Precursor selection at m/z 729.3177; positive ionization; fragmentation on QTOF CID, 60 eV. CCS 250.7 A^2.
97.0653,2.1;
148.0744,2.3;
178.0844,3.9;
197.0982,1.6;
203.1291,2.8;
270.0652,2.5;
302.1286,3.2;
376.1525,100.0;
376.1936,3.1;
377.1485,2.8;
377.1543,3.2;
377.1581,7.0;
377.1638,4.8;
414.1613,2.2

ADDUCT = [2M+Na]+
FORMULA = C18H24FNO5
FRAGMENTS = 178.0844 C8H13NNaO2+
SMILES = COc1ccc(CCC(=O)NCC(C(=O)O)C2CCOCC2)cc1F
